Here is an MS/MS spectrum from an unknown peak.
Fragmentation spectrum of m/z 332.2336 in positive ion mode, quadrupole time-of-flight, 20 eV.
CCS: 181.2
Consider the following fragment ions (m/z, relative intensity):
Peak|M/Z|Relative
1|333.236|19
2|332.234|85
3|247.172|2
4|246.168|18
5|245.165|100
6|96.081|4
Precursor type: [M+H]+. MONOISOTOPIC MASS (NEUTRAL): 331.2260. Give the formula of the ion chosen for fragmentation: C19H30N3O2+. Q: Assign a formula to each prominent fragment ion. 245.165 C15H21N2O+, 96.081 C6H10N+. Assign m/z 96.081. C6H10N+. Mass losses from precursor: C4H9NO (morpholine) to 245.165. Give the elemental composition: C19H29N3O2. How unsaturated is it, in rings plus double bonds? 7. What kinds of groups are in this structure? amide; tertiary amine; benzene ring; piperidine; morpholine. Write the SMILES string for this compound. c1cc(C)cc(CNC(=O)CN2CCCC(N3CCOCC3)C2)c1.
